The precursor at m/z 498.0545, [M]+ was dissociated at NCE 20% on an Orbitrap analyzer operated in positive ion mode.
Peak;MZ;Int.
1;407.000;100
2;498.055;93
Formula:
C24H21ClN3OS3+
Anyone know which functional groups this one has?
aniline nitrogen, thioether, benzene ring, thiazole, aryl chloride
Predicted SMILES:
CCn1c(=Cc2scc[n+]2Cc2ccccc2)sc(=C2Sc3cc(Cl)ccc3N2C)c1=O
